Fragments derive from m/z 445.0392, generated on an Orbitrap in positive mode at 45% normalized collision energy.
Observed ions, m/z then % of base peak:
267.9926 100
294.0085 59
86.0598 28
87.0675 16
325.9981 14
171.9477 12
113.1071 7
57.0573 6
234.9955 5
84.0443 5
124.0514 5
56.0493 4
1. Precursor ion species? [M+H]+
2. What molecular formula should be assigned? C18H18Cl2N2O5S
3. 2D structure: Clc1cc(Cl)c(C(=O)Nc2ccc(OC)cc2)cc1S(=O)(=O)N1CCOCC1
